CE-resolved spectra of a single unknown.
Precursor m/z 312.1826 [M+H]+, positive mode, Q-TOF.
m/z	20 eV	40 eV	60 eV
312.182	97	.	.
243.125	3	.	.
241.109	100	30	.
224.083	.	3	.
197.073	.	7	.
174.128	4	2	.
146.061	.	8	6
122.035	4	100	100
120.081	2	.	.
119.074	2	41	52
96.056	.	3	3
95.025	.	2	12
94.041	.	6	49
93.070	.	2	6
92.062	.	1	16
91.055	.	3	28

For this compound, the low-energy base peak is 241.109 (C13H13N4O+) and the high-energy base peak is 122.035 (C5H4N3O+).
{"formula": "C17H21N5O", "smiles": "Nc1ncncc1C(=O)NCc1ccc(CN2CCCC2)cc1"}
